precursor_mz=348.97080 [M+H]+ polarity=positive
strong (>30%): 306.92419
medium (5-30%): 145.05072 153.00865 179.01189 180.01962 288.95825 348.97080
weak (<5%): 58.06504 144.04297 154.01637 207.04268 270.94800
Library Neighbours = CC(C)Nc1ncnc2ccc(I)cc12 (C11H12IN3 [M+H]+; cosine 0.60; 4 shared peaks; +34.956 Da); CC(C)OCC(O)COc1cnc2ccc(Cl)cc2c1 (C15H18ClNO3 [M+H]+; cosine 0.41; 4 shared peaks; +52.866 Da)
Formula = C10H10ClIN4
Fragments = 306.92419 C7H5ClIN4+, 179.01189 C7H4ClN4+, 145.05072 C7H5N4+
Groups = pyrazole; pyrimidine; aryl chloride
Smiles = n1c(I)c(-c2ccnc(Cl)n2)cn1C(C)C
Instrument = Orbitrap ID-X
Collision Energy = NCE 45%
